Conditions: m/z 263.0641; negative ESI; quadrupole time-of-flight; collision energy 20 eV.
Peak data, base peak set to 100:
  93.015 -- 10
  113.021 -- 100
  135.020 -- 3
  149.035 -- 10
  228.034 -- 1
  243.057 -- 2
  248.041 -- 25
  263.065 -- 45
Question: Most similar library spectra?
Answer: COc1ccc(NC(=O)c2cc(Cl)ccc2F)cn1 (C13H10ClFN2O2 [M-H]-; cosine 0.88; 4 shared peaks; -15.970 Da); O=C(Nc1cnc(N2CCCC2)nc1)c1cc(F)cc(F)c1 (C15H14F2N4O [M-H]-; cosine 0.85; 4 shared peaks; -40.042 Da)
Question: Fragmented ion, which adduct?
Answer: [M-H]-
Question: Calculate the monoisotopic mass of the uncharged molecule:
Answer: 264.0710
Question: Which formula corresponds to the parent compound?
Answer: C13H10F2N2O2
Question: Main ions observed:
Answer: 248.041 C12H6F2N2O2-, 149.035 C7H5N2O2-, 113.021 C6H3F2-, 93.015 C6H2F-
Question: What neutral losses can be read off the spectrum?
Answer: CH3 (a methyl radical) to 248.041
Question: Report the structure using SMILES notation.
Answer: COc1ccc(NC(=O)c2ccc(F)cc2F)cn1
